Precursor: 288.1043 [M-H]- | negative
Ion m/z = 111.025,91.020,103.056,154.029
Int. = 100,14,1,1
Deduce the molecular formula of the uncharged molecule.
C16H16FNO3
Product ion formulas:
111.025 C6H4FO-
What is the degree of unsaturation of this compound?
9
Q: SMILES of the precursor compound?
O=C(NCCc1ccc(CO)cc1)c1c(O)cccc1F
Compound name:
2-fluoro-6-hydroxy-N-{2-[4-(hydroxymethyl)phenyl]ethyl}benzamide
Instrument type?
Bruker timsTOF Pro 2
Which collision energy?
40 eV
Collision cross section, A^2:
163.4
